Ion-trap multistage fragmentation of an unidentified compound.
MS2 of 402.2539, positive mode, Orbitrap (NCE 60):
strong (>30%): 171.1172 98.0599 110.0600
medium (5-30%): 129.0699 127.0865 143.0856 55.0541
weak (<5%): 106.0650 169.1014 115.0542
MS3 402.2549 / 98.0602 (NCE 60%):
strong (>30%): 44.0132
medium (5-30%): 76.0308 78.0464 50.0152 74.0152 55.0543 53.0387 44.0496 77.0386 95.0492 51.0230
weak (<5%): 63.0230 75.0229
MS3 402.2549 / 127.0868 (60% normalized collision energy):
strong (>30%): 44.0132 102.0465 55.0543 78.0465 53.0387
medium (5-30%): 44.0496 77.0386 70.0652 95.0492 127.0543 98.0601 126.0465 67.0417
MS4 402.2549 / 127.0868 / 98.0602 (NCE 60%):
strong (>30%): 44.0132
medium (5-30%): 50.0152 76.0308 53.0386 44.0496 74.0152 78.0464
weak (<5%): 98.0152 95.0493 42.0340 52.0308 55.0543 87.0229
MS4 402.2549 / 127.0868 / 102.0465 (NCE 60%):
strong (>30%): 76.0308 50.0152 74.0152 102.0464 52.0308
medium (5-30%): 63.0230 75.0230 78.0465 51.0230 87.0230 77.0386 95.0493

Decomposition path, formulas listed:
C26H32N3O+, minus C21H24N2 gives C5H8NO+
C26H32N3O+, minus C20H21N gives C6H11N2O+, minus CH3N gives C5H8NO+
1. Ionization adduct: [M+H]+
2. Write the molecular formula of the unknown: C26H31N3O
3. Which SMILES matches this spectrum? N1(C2CCC3CCCc4cccc2c43)CCC2(CC1)C(=O)NCN2c1ccccc1
